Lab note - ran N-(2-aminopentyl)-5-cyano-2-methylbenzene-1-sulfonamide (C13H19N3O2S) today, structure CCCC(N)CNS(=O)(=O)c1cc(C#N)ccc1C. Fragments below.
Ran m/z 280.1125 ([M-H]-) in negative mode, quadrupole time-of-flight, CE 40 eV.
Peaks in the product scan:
63.9624	3
64.9710	10
91.9808	5
102.0361	3
116.0511	100
130.0541	11
131.0379	2
131.0614	14
132.0467	10
134.0069	10
141.0448	2
145.0771	8
162.0018	31
163.0100	4
180.0124	34
195.0251	2
